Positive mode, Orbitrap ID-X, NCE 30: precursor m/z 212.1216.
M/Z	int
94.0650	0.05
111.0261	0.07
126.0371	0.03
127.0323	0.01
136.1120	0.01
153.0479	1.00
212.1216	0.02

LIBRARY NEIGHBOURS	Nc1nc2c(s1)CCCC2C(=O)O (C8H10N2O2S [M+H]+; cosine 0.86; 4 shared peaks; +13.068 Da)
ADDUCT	[M+H]+
FORMULA	C10H17N3S
PRECURSOR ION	C10H18N3S+
GROUPS	secondary amine, thiazole
SMILES	CCCNC1CCc2nc(N)sc2C1
